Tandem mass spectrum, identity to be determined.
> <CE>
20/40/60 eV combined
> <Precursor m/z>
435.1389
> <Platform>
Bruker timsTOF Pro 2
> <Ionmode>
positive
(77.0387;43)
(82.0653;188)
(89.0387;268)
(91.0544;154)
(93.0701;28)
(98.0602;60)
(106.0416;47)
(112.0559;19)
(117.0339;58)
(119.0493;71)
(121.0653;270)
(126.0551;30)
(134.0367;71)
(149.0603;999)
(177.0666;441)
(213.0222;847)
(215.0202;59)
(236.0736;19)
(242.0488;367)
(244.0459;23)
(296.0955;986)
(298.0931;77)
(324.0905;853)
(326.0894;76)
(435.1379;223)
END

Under [M+H]+, neutral M equals 435.1389 - 1.0073 = 434.1316 Da.
Of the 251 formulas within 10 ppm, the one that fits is C21H23FN2O5S (+1.0 ppm, RDBE 11).
Main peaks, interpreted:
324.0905 C15H18NO5S+, loss of C6H6FN
296.0955 C14H18NO4S+, loss of C7H6FNO
121.0653 C8H9O+, loss of C13H15FN2O4S
89.0387 C7H5+, loss of C14H19FN2O5S
82.0653 C5H8N+, loss of C16H16FNO5S
Likely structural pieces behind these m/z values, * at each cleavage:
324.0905 *C(=O)C1CCN(S(=O)(=O)c2ccc(CC(=O)OC)cc2)CC1
296.0955 *C1CCN(S(=O)(=O)c2ccc(CC(=O)OC)cc2)CC1
121.0653 *C(=O)Cc1ccc(*)cc1
89.0387 *Cc1ccc(*)cc1
Annotation: C(=O)(Nc1ccc(F)cc1)C1CCN(S(=O)(=O)c2ccc(CC(=O)OC)cc2)CC1, C21H23FN2O5S
